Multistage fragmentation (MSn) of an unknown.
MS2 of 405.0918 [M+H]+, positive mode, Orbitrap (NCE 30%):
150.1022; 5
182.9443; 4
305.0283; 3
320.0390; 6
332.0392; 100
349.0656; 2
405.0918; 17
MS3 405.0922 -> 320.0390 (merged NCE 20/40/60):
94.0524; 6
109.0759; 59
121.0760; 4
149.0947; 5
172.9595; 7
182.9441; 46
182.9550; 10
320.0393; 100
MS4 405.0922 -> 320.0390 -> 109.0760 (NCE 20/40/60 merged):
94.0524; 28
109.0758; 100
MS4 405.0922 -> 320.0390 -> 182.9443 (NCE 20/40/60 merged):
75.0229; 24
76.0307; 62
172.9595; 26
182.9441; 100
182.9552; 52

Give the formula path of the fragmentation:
C18H22BrN4O2+ -(C4H7NO)-> C14H15BrN3O+ -(C8H6BrNO)-> C6H9N2+
C18H22BrN4O2+ -(C4H7NO)-> C14H15BrN3O+ -(C7H11N3)-> C7H4BrO+
Neutral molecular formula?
C18H21BrN4O2
Proper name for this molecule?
N-{[5-(3-BROMOBENZOYL)-3-METHYL-3H,4H,5H,6H,7H-IMIDAZO[4,5-C]PYRIDIN-2-YL]METHYL}PROPANAMIDE
Structure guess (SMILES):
CCC(=O)NCc1nc2c(n1C)CN(C(=O)c1cccc(Br)c1)CC2
